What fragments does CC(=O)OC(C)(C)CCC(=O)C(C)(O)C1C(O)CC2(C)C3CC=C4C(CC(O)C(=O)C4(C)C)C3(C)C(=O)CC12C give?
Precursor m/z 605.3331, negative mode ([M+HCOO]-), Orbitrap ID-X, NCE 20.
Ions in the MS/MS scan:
strong (>30%): 59.0134
medium (5-30%): 559.3278 481.2959 499.3066
weak (<5%): 541.3176
